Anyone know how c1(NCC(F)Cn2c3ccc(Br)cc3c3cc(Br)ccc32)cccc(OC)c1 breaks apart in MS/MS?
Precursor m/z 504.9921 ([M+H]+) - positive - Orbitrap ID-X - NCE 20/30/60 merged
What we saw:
mz:
136.075 162.091 182.098 204.081 205.088 244.984 256.984 284.007
Abundance:
0.59 0.30 0.16 1.00 0.37 0.25 0.12 0.54
